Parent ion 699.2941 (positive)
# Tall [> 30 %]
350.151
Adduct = [2M+H]+
Neutral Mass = 349.1426
Formula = C20H19N3O3
Instrument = Bruker timsTOF Pro 2
Collision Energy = 40 eV
Ccs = 253.6
